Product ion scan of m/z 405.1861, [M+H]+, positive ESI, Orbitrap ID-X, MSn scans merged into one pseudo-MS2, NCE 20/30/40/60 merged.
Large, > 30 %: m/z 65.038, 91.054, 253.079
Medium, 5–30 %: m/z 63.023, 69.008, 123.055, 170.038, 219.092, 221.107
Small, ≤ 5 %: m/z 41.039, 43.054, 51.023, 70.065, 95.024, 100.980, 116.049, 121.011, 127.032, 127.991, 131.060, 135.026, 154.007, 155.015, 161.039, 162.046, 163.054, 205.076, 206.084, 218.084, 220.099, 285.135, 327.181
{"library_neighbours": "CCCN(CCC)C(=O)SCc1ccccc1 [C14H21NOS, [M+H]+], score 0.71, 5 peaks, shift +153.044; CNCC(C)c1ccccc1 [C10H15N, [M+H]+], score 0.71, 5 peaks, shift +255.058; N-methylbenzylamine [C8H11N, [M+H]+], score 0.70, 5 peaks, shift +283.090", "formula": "C22H24N6S", "fragments": "253.079 C15H13N2S+; 221.107 C15H13N2+; 219.092 C15H11N2+; 91.054 C7H7+", "diagnostic_ions": "91.054 = benzyl/tropylium", "smiles": "c1ccc(Cn2c(CSc3nnnn3C3CCCCC3)nc3ccccc32)cc1"}
